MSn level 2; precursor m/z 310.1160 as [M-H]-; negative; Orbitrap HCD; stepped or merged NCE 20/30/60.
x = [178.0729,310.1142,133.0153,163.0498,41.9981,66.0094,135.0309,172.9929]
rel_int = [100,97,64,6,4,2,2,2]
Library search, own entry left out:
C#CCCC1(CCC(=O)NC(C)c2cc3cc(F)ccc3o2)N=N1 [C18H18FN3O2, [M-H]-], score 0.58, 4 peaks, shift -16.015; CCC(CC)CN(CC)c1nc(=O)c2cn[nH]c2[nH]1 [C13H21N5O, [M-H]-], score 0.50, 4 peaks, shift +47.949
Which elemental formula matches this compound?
C12H17N5O5
Peak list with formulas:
178.0729 C7H8N5O-; 163.0498 C6H5N5O-; 133.0153 C5HN4O-; 41.9981 CNO-
Diagnostic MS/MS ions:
41.9981 = cyanate
npclassifier:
Carbohydrates > Nucleosides
Which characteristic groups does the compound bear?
alcohol, imidazole, pyrimidine
Record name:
N,N-Dimethylguanosine
Q: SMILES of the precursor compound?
CN(C)c1nc(=O)c2ncn(C3OC(CO)C(O)C3O)c2[nH]1
